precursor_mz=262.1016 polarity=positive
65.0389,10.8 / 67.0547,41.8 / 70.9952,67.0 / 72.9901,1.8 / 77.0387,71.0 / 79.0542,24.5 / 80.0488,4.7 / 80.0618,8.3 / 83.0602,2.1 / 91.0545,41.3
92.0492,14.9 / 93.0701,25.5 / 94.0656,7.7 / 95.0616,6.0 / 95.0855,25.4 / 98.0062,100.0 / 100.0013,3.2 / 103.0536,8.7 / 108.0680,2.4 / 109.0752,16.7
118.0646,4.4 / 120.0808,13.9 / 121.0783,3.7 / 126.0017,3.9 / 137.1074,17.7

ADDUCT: [M+H]+
CANDIDATE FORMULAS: C13H15N3OS (+2.8 ppm), C18H12FN (-4.0 ppm), C5H11F4N7O (-6.9 ppm); 23 CHNOPSFCl formulas within 10 ppm
FORMULA: C13H15N3OS
GROUPS: thiazole
SMILES: c1nc(Cc2nc(C3CCCC4CC43)no2)cs1
INSTRUMENT: Bruker timsTOF Pro 2
COLLISION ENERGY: 60 eV
CCS: 160.5
